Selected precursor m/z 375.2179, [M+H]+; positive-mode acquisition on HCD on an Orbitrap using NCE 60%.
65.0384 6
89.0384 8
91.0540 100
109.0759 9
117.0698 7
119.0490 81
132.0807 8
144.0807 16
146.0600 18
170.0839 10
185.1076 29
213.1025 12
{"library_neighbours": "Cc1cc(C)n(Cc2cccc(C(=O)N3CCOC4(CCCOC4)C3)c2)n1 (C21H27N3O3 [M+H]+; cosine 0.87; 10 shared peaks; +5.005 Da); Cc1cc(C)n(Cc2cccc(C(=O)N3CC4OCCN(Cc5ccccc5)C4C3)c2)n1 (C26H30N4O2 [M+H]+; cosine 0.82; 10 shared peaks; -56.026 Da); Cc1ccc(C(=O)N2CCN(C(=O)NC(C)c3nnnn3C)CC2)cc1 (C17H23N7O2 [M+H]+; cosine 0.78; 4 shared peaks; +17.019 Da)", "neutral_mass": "374.2107", "candidate_formulas": "C23H26N4O (-0.1 ppm), C23H34S2 (+1.2 ppm), C15H30N6O3S (+1.6 ppm), C20H27FN4O2 (-3.2 ppm); 28 CHNOPSFCl formulas within 5 ppm", "formula": "C23H26N4O", "precursor_ion": "C23H27N4O+", "smiles": "Cc1cc(C)n(Cc2cccc(C(=O)N3CC(N)C(c4ccccc4)C3)c2)n1"}
